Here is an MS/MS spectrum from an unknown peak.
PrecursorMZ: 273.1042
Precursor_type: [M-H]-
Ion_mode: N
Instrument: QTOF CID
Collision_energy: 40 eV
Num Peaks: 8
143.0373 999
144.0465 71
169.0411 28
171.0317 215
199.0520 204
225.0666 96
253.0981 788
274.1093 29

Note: [M-H]- assumed; M = 273.1042 + 1.0073 = 274.1115 Da.
Neutral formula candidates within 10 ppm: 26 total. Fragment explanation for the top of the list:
C15H15FN2O2 -1.0 ppm, 99%
C10H16ClFN6 +2.1 ppm, 99%
C10H18F4N2S -4.4 ppm, 96%
Tie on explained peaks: C15H15FN2O2 vs C10H16ClFN6. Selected C15H15FN2O2 at -1.0 ppm, RDBE 9.
Assigned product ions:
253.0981 C15H13N2O2-, loss of hydrogen fluoride (FH)
225.0666 C13H9N2O2-, loss of C2H5F
199.0520 C11H7N2O2-, loss of C4H7F
171.0317 C10H5NO2-, loss of C5H9FN
143.0373 C9H5NO-, loss of C6H9FNO
Fragment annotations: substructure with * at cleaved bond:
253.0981 *C1CCCN(C(=O)c2c[nH]c(=O)c3ccccc23)C1
171.0317 *C(=O)c1c[nH]c(=O)c2ccccc12
143.0373 *c1c[nH]c(=O)c2ccccc12
In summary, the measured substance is c12ccccc1c(=O)[nH]cc2C(=O)N1CCCC(F)C1, of composition C15H15FN2O2.
